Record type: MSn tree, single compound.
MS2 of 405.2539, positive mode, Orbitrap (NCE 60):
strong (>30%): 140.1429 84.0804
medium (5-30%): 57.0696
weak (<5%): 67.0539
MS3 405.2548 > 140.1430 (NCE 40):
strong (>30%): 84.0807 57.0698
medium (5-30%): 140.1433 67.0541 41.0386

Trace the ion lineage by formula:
C26H33N2O2+ -(C17H15NO2)-> C9H18N+
Which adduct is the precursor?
[M+H]+
Which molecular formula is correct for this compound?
C26H32N2O2
Record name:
EiM08-30860
Annotated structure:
CC(C)CN1C(=O)c2ccccc2C(C(=O)NCCc2ccccc2)C12CCCC2
